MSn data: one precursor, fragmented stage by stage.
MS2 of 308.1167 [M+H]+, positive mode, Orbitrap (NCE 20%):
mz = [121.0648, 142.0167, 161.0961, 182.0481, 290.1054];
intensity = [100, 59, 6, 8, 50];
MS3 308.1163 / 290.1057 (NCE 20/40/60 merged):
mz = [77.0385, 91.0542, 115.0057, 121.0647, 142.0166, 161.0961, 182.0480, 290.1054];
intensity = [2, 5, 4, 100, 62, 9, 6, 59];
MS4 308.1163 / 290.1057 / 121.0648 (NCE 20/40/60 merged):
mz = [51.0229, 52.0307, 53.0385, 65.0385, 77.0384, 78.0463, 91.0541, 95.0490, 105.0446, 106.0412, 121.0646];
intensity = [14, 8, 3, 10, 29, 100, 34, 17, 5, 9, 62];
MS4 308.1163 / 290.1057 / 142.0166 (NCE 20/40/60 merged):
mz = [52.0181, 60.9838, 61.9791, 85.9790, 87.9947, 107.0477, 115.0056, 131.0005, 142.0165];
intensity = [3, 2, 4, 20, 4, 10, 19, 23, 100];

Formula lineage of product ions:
C15H19ClN3O2+, minus H2O gives C15H17ClN3O+, minus C7H8ClN3 gives C8H9O+
C15H19ClN3O2+, minus H2O gives C15H17ClN3O+, minus C10H12O gives C5H5ClN3+
Empirical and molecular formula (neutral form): C15H18ClN3O2. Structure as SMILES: C(C)(O)(CNc1ncc(Cl)cn1)Cc1ccc(OC)cc1. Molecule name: 1-[(5-Chloropyrimidin-2-yl)amino]-3-(4-methoxyphenyl)-2-methylpropan-2-ol.
